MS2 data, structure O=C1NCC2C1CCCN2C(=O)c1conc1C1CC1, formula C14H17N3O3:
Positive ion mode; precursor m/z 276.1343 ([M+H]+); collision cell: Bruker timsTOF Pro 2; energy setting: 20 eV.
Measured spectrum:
68.0127:24[C3H2NO+] 80.0491:45[C5H6N+] 108.0448:286[C6H6NO+] 123.0920:65[C7H11N2+] 124.0759:21[C7H10NO+] 136.0398:910[C7H6NO2+] 141.1031:306[C7H13N2O+] 203.1188:46[C12H15N2O+] 209.0924:61 231.1124:66[C13H15N2O2+] 248.1406:55[C13H18N3O2+] 276.1343:999[C14H18N3O3+]
CCS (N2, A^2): 163.1
